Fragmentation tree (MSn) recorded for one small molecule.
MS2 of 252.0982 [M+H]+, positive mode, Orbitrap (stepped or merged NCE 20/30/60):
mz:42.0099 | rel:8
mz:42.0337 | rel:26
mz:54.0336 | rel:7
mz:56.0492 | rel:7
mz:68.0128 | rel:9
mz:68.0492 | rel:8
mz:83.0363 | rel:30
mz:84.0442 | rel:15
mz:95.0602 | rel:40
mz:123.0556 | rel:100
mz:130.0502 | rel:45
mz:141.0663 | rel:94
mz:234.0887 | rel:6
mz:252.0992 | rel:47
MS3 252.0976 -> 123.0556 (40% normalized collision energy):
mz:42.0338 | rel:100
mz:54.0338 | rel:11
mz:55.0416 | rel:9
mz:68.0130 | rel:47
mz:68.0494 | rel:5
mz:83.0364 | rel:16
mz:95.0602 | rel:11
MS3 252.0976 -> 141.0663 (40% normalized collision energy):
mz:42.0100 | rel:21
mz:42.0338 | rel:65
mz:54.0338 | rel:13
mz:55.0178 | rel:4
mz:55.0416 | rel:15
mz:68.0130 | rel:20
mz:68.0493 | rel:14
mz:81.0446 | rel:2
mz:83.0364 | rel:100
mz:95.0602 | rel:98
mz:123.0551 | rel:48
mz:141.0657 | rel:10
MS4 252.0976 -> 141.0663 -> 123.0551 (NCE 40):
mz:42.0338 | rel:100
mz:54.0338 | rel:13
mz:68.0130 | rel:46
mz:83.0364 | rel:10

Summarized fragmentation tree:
C11H14N3O4+ -(C5H7NO3)-> C6H7N2O+
C11H14N3O4+ -(C5H5NO2)-> C6H9N2O2+ -(H2O)-> C6H7N2O+
Formula: C11H13N3O4
Smiles: Cc1cc(=O)c(COC(=O)C2CNC(=O)C2)n[nH]1
